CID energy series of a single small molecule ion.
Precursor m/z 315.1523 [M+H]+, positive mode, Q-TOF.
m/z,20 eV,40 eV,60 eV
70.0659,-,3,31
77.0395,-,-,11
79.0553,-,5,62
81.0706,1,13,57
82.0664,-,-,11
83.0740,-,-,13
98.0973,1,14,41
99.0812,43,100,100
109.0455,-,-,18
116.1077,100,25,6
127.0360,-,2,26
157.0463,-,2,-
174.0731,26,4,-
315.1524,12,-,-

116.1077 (C6H14NO+) rules the low-energy spectrum, and 99.0812 (C6H11O+) rules the high-energy one.
Q: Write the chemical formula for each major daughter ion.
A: 174.0731 C8H10F2NO+; 127.0360 C7H5F2+; 116.1077 C6H14NO+; 99.0812 C6H11O+; 98.0973 C6H12N+; 83.0740 C5H9N+; 82.0664 C5H8N+; 81.0706 C6H9+
Q: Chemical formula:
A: C15H20F2N2O3
Q: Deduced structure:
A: CC(NC(=O)NCCOc1ccc(F)c(F)c1)C1CCCO1
